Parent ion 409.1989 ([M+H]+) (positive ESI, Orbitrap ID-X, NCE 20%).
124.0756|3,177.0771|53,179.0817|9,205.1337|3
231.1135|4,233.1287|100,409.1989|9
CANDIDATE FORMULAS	C14H30ClN8O2P (-0.4 ppm), C20H32Cl2F2N2 (+1.4 ppm), C21H24N6O3 (+1.6 ppm), C13H25F5N6O3 (+1.9 ppm), C17H29F5O5 (-4.6 ppm); 59 CHNOPSFCl formulas within 5 ppm
FORMULA	C21H24N6O3
PRECURSOR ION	C21H25N6O3+
FRAGMENTS	233.1287 C13H17N2O2+; 231.1135 C13H15N2O2+; 205.1337 C12H17N2O+; 179.0817 C9H11N2O2+; 177.0771 C8H9N4O+
GROUPS	amide; piperidine; pyrazole; pyrimidine
SMILES	Cn1cc(-c2cnc(OC3CCN(C(=O)c4noc5c4CCCC5)CC3)nc2)cn1
